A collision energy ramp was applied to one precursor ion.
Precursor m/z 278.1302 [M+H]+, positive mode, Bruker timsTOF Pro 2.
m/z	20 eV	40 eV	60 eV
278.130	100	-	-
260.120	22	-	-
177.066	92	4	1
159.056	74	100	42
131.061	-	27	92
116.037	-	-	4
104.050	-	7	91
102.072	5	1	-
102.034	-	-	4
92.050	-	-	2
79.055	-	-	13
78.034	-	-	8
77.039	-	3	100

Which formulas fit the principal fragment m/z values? 260.120 C14H15FN3O+; 159.056 C9H7N2O+; 131.061 C8H7N2+
MolecularFormula: C14H16FN3O2
Tentative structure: Cc1ccn2cc(C(=O)N3CC(F)CC3CO)nc2c1
Structure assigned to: [(2S,4S)-4-fluoro-1-{7-methylimidazo[1,2-a]pyridine-2-carbonyl}pyrrolidin-2-yl]methanol
